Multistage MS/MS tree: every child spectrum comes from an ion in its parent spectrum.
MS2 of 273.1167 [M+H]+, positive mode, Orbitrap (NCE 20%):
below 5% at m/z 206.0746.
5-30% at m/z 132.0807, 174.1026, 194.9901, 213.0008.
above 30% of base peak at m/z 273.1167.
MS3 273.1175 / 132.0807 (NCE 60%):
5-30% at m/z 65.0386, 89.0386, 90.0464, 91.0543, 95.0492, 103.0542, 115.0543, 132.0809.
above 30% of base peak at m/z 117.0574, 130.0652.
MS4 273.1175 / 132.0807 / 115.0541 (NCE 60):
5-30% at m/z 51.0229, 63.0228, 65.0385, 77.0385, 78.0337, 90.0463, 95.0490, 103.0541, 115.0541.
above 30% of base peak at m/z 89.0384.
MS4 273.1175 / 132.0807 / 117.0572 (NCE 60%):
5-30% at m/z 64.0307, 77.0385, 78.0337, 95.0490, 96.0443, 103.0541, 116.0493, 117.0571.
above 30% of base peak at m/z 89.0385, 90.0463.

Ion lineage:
C14H17N4S+, minus C5H7N3S gives C9H10N+, minus H3N gives C9H7+
C14H17N4S+, minus C5H7N3S gives C9H10N+, minus CH3 gives C8H7N+
Formula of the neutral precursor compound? C14H16N4S. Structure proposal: c1cncc(C2CCCN2c2nc(C3CC3)ns2)c1.
